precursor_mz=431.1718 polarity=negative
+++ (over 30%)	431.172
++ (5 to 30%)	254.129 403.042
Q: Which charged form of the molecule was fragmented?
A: [M-H]-
Q: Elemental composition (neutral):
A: C24H24N4O4
Q: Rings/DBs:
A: 15
Q: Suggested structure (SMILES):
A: C(C(=O)NCc1ccc2c(c1)OCO2)n1c(-c2nnc(CC(C)C)o2)cc2ccccc21
Q: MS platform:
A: Orbitrap ID-X
Q: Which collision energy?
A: NCE 20
